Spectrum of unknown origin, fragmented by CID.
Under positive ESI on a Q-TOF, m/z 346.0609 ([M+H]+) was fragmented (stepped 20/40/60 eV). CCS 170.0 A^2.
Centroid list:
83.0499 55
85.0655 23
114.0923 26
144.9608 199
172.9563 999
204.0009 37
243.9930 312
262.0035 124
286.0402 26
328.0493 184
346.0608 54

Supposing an [M+H]+ ion, M works out to 346.0609 - 1.0073 = 345.0536 Da.
Filtering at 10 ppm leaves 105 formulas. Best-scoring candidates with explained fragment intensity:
C7H16F4N3O4PS +0.3 ppm, 100%
C9H14F2N3O7P -0.3 ppm, 100%
C15H17Cl2NO4 +0.5 ppm, 98%
C14H17ClNO5P +1.0 ppm, 98%
C11H15ClF3N3O2S +3.1 ppm, 100%
Parsimony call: C15H17Cl2NO4 (+0.5 ppm, RDBE 7) beats C9H14F2N3O7P, which covers the fragments equally but needs more heteroatom kinds.
Annotated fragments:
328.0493 C15H16Cl2NO3+, loss of water (H2O)
262.0035 C10H10Cl2NO3+, loss of C5H8O
243.9930 C10H8Cl2NO2+, loss of C5H10O2
172.9563 C7H3Cl2O+, loss of C8H15NO3
144.9608 C6H3Cl2+, loss of C9H15NO4
83.0499 C5H7O+, loss of C10H11Cl2NO3
It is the C15H17Cl2NO4 compound drawn as O=C(O)CCN(C(=O)c1cc(Cl)ccc1Cl)C1CCOCC1.
